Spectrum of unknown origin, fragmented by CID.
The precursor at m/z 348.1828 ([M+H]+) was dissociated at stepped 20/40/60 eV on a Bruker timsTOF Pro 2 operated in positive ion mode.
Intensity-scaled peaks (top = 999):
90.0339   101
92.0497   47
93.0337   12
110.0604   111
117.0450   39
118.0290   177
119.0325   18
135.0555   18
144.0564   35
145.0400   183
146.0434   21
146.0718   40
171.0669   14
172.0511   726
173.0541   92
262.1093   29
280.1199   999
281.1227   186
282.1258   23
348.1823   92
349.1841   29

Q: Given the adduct [M+H]+, what is the neutral mass? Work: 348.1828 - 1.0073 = 347.1755 Da.
A 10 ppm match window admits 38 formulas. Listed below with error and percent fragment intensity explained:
C17H22FN5O2 -0.7 ppm, 52%
C12H23ClFN9 +1.8 ppm, 71%
C20H21N5O +2.6 ppm, 87%
C17H25N5OS -7.1 ppm, 52%
Of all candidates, C20H21N5O explains the product ions best (+2.6 ppm, RDBE 13).
With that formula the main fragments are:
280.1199 C15H14N5O+, loss of C5H8
172.0511 C9H6N3O+, loss of C11H16N2
145.0400 C8H5N2O+, loss of C12H17N3
118.0290 C7H4NO+, loss of C13H18N4
90.0339 C6H4N+, loss of C14H18N4O
Explained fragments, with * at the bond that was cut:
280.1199 *Nc1cccc(NC(=O)c2ccc(-n3cncn3)cc2)c1
172.0511 *C(=O)c1ccc(-n2cncn2)cc1
The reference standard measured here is N-[3-(cyclopentylamino)phenyl]-4-(1H-1,2,4-triazol-1-yl)benzamide, C20H21N5O, O=C(Nc1cccc(NC2CCCC2)c1)c1ccc(-n2cncn2)cc1.
